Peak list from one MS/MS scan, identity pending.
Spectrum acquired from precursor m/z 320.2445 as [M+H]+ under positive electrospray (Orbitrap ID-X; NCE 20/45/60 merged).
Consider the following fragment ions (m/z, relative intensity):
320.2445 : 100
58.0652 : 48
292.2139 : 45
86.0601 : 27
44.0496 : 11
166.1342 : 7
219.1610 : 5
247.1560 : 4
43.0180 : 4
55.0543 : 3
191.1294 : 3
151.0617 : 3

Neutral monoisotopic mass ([M+H]+): 320.2445 - 1.0073 = 319.2372 Da
Got 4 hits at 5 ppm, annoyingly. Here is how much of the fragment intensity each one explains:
C17H29N5O 0.0 ppm, 100%
C17H37NS2 +1.5 ppm, 71%
C14H30FN5O2 -3.5 ppm, 58%
C16H33NO5 +4.2 ppm, 58%
C17H29N5O explains m/z 86.0601 as C4H8NO+, a fragment for which C17H37NS2 has no subformula.
Record: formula C17H29N5O; mass accuracy 0.0 ppm; RDBE 6; chosen by fragment support.
Explaining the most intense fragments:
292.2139 C15H26N5O+, loss of ethylene (C2H4)
219.1610 C12H19N4+, loss of C5H11NO
86.0601 C4H8NO+, loss of C13H22N4
58.0652 C3H8N+, loss of C14H22N4O
44.0496 C2H6N+, loss of C15H24N4O
Fragment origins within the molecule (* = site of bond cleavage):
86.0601 *CC(=O)N(C)C
Confirmed: CC1CC(C)CN(c2nnc(C3CCC3)n2CC(=O)N(C)C)C1 (C17H29N5O).
Any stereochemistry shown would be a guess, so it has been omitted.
